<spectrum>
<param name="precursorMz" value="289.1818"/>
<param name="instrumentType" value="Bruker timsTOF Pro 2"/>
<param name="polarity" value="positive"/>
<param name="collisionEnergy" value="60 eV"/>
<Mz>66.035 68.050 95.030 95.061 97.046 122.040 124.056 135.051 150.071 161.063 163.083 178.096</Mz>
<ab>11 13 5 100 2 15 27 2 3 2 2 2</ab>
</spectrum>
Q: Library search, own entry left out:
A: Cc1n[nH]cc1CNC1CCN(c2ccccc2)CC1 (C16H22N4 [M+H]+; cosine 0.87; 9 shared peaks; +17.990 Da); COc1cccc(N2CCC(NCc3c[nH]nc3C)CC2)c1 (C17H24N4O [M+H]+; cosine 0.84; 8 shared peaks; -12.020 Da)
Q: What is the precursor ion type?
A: [M+H]+
Q: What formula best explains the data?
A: C16H21FN4
Q: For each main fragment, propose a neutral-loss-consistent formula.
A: 124.056 C7H7FN+; 122.040 C7H5FN+; 95.061 C5H7N2+; 68.050 C4H6N+; 66.035 C4H4N+
Q: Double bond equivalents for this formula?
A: 8
Q: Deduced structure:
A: C1CC(NCc2c[nH]nc2C)CCN1c1ccc(F)cc1
